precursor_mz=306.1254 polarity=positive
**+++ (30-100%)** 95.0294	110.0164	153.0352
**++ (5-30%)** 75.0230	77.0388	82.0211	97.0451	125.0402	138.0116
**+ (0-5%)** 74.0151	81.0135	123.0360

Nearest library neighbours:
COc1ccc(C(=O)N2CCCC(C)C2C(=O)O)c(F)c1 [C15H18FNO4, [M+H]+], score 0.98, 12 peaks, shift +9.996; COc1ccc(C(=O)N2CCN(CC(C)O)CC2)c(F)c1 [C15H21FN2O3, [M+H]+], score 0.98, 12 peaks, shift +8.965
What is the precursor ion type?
[M+H]+
Monoisotopic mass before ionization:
305.1176
Formulas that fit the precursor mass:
C8H16FN9OS (-0.4 ppm), C15H16FN3O3 (+1.8 ppm), C12H17F2N3O4 (-1.9 ppm), C8H21FN3O6P (+9.6 ppm), C13H15F4N3O (+9.8 ppm); 41 CHNOPSFCl formulas within 10 ppm
Proposed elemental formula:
C15H16FN3O3
Assign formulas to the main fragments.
153.0352 C8H6FO2+, 97.0451 C6H6F+, 95.0294 C6H4F+, 82.0211 C5H3F+, 77.0388 C6H5+
Marker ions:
77.0388 = phenyl
Which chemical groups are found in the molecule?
amide; methoxy; benzene ring; pyrrolidine; aryl fluoride
Elucidated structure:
COc1ccc(C(=O)N2CCCC2c2noc(C)n2)c(F)c1
Instrument:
Bruker timsTOF Pro 2
Which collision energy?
60 eV
Collision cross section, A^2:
164.8
